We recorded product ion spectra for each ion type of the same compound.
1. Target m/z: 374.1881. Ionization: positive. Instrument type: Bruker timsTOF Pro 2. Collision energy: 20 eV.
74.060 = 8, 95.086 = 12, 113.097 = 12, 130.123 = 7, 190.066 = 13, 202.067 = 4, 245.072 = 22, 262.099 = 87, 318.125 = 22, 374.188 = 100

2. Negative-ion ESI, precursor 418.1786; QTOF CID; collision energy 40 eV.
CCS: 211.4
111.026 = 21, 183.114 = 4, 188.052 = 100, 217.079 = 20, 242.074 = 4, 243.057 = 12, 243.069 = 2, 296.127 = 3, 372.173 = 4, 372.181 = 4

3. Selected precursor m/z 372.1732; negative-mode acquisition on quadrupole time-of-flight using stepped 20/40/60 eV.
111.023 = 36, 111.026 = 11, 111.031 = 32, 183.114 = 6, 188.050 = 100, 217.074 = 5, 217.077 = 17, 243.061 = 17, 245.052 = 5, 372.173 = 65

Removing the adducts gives 373.1808 from 374.1881 as [M+H]+, 373.1804 from 418.1786 as [M+HCOO]-, 373.1805 from 372.1732 as [M-H]-.
{"formula": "C20H24FN3O3", "fragments": "from the [M+H]+ precursor, 318.125 C16H17FN3O3+; 262.099 C13H13FN3O2+; 245.072 C13H10FN2O2+; 190.066 C11H9FNO+; 113.097 C7H13O+", "smiles": "CC1(C)CC(NC(=O)NCc2ccc(Oc3ccc(F)cc3)nc2)CCO1"}
